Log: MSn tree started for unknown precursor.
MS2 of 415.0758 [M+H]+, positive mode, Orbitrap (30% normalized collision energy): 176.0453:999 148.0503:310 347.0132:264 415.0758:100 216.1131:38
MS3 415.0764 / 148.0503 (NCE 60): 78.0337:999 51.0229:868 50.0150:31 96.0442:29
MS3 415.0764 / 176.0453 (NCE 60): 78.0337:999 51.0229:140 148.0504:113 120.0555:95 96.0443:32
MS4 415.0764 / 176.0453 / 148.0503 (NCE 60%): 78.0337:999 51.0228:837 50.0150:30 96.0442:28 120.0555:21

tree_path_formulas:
C19H20BrN4O2+, minus C12H14BrNO gives C7H6N3O+
C19H20BrN4O2+, minus C11H14BrN gives C8H6N3O2+, minus CO gives C7H6N3O+
1. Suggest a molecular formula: C19H19BrN4O2
2. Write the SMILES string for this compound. O=C(Cn1c(=O)n(C2CCCC2)c2ncccc21)Nc1ccc(Br)cc1
3. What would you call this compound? N-(4-BROMOPHENYL)-2-{3-CYCLOPENTYL-2-OXO-1H,2H,3H-IMIDAZO[4,5-B]PYRIDIN-1-YL}ACETAMIDE
